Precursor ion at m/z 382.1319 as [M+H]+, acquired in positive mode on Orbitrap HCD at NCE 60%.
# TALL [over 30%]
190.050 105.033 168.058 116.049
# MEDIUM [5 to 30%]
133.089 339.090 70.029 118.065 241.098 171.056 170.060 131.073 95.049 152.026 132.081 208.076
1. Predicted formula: C21H20ClN3O2
2. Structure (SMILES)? Cc1ccc(Cl)cc1N1CCN(C(=O)c2cc(-c3ccccc3)on2)CC1
3. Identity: 1-(5-chloro-2-methylphenyl)-4-[(5-phenyl-3-isoxazolyl)carbonyl]piperazine
